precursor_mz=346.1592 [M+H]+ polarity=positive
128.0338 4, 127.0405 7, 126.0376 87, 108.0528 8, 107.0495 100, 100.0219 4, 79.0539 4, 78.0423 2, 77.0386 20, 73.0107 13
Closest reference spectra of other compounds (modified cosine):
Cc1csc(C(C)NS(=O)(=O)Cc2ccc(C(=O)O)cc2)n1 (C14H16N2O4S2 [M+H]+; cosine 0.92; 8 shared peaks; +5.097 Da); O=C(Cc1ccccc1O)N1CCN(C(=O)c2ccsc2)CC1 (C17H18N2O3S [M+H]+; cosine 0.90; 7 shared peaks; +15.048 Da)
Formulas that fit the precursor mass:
C18H23N3O2S (+2.4 ppm), C14H23N3O7 (-4.9 ppm), C13H29FNO4PS (-5.7 ppm), C15H27N3O2S2 (-7.4 ppm); 58 CHNOPSFCl formulas within 10 ppm
Based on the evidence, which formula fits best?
C18H23N3O2S
Diagnostic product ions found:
107.0495 = hydroxybenzyl, 77.0386 = phenyl
Annotation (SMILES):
Cc1csc(C(C)NC(=O)N(Cc2ccc(O)cc2)CC2CC2)n1
Which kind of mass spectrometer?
Bruker timsTOF Pro 2
CE:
60 eV
CCS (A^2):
182.4
